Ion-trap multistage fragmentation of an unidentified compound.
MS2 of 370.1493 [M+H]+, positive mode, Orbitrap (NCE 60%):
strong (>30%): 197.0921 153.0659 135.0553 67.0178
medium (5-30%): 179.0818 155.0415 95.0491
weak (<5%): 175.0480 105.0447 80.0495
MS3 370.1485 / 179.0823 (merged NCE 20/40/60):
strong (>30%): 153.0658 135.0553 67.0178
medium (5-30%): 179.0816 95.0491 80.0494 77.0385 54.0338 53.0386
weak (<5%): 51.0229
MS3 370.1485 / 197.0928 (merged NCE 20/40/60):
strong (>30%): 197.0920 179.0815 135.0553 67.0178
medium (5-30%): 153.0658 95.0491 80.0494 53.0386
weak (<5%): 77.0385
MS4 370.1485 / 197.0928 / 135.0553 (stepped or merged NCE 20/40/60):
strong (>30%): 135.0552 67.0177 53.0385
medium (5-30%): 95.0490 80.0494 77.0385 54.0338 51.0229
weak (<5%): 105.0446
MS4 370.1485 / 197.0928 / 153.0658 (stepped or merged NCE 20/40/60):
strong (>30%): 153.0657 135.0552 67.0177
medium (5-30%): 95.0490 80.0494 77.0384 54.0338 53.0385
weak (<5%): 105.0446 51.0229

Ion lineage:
C16H19F3N5O2+, minus C7H8F3N3 gives C9H11N2O2+
FORMULA: C16H18F3N5O2
SMILES: CC1Cc2c(C(=O)N3CCc4[nH]nc(C(F)(F)F)c4C3)n[nH]c2C(C)O1
